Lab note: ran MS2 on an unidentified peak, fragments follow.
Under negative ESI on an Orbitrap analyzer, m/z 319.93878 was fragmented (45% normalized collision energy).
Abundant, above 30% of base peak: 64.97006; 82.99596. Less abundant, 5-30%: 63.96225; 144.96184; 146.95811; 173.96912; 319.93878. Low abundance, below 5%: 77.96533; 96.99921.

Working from [M-H]-: M = 319.93878 + 1.0073 = 320.9461 Da.
Considering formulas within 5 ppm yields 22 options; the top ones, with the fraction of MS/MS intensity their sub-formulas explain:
C8H10Cl2FNO3S2 -0.8 ppm, 100%
C6H6ClF2N3O4S2 +1.3 ppm, 100%
C11H9Cl2NO2S2 +2.7 ppm, 100%
Tied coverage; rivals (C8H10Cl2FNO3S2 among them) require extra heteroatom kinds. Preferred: C11H9Cl2NO2S2, +2.7 ppm, RDBE 7.
Top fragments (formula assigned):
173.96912 C5H4NO2S2-, loss of C6H4Cl2
146.95811 C4H3O2S2-, loss of C7H5Cl2N
144.96184 C6H3Cl2-, loss of C5H5NO2S2
82.99596 C4H3S-, loss of C7H5Cl2NO2S
64.97006 HO2S-, loss of C11H7Cl2NS
The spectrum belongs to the C11H9Cl2NO2S2 compound O=S(=O)(NCc1ccc(Cl)cc1Cl)c1cccs1.
